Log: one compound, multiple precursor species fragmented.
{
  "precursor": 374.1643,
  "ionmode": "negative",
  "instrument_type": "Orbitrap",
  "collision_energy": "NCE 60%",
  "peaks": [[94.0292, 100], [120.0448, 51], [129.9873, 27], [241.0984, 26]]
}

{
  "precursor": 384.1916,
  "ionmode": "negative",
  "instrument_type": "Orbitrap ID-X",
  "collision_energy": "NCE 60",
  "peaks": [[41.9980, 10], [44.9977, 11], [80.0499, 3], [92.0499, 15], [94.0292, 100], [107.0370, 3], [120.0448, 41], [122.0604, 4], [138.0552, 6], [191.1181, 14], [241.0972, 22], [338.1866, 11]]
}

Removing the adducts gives 339.1949 from 374.1643 as [M+Cl]-; 339.1934 from 384.1916 as [M+HCOO]-.
Question: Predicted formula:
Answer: C20H25N3O2
Question: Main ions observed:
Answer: from the [M+HCOO]- precursor, 241.0972 C14H13N2O2-, 191.1181 C11H15N2O-, 120.0448 C7H6NO-, 94.0292 C5H4NO-, 92.0499 C6H6N-
Question: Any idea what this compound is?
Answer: N-(4-ETHYLPHENYL)-6-OXO-1-[2-(PYRROLIDIN-1-YL)ETHYL]-1,6-DIHYDROPYRIDINE-3-CARBOXAMIDE
Question: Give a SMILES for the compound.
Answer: CCc1ccc(NC(=O)c2ccc(=O)n(CCN3CCCC3)c2)cc1
